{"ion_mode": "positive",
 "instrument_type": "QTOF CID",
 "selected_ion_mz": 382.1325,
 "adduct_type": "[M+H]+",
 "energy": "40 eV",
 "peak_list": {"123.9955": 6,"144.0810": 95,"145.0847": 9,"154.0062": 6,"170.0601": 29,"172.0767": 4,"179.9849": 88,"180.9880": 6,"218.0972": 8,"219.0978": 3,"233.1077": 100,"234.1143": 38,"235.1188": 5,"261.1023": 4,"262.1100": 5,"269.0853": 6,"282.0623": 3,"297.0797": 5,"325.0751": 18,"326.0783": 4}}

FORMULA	C21H20ClN3O2
SMILES	Cn1cc(CC(=O)Nc2ccc(Cl)c(C(=O)NC3CC3)c2)c2ccccc21
